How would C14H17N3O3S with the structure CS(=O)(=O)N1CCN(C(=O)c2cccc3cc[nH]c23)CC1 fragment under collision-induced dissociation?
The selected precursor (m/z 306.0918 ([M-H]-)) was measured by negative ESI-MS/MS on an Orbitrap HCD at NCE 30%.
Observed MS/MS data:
strong (>30%): 185.0714 [C11H9N2O-] 228.1135 [C13H14N3O-]
medium (5-30%): 93.9963 [CH4NO2S-] 159.0557 [C9H7N2O-] 306.0913 [C14H16N3O3S-]
weak (<5%): 78.9854 [CH3O2S-]
